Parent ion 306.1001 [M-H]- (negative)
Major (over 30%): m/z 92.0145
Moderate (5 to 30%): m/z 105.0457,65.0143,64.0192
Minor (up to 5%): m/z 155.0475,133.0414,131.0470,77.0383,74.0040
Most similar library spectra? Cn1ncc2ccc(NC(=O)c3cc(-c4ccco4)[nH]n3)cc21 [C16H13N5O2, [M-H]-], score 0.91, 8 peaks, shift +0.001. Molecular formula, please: C16H13N5O2. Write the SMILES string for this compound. Cn1cnc2ccc(NC(=O)c3cc(-c4ccco4)[nH]n3)cc21. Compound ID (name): 5-(furan-2-yl)-N-(1-methyl-1H-1,3-benzodiazol-6-yl)-1H-pyrazole-3-carboxamide. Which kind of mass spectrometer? Bruker timsTOF Pro 2. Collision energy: 60 eV. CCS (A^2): 179.0.
